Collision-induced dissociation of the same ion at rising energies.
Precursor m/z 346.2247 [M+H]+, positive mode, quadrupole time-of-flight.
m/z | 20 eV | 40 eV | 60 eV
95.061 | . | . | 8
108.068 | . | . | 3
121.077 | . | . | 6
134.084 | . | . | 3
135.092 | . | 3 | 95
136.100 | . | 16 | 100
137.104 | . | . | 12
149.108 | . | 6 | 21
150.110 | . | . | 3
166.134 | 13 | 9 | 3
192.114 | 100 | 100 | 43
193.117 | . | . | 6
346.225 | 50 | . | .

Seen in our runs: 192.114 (C10H14N3O+) tops the low-energy scan, 136.100 (C8H12N2+) tops the high-energy scan.
Fragments: 192.114 C10H14N3O+, 166.134 C9H16N3+, 149.108 C9H13N2+, 136.100 C8H12N2+, 135.092 C8H11N2+
Formula: C18H27N5O2
Smiles: Cc1cn2c(n1)C(CNC(=O)NC1CCN(C3CCC3)C1=O)CCC2
